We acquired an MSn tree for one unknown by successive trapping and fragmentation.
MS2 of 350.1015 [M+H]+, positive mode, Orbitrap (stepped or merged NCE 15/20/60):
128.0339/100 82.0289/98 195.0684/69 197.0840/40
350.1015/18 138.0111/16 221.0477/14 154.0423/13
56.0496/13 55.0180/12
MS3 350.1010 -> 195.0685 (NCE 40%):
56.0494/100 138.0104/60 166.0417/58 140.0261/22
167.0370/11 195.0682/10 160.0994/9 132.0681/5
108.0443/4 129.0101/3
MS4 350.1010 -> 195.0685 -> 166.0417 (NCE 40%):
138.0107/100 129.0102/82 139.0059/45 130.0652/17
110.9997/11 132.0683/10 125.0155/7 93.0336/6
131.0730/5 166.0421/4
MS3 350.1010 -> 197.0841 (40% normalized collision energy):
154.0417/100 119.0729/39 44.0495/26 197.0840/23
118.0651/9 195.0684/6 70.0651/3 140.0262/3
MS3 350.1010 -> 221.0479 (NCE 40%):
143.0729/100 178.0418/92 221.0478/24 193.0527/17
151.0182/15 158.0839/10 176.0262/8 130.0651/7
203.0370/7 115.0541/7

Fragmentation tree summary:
C15H17ClN5O3+ -(C5H5N3O3)-> C10H12ClN2+ -(CH3N)-> C9H9ClN+
C15H17ClN5O3+ -(C5H3N3O3)-> C10H14ClN2+
C15H17ClN5O3+ -(C4H7N3O2)-> C11H10ClN2O+
Question: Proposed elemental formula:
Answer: C15H16ClN5O3
Question: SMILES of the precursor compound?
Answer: O=C(O)Cn1cc(C(=O)N2CCN(c3cccc(Cl)c3)CC2)nn1
